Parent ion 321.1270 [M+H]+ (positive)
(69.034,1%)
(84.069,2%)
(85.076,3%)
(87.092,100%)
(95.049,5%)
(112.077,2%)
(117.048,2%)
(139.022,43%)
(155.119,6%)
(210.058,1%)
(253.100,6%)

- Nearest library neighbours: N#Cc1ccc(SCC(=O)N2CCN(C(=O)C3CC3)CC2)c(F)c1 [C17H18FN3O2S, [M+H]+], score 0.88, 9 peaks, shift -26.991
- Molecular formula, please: C16H20N2O3S
- Total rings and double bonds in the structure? 8
- Functional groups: amide; phenol; thioether; benzene ring; piperazine
- Name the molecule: 1-(4-cyclopropanecarbonylpiperazin-1-yl)-2-[(4-hydroxyphenyl)sulfanyl]ethan-1-one
- Can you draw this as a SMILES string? O=C(CSc1ccc(O)cc1)N1CCN(C(=O)C2CC2)CC1
- MS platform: Bruker timsTOF Pro 2
- Which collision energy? 40 eV
- CCS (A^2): 177.1
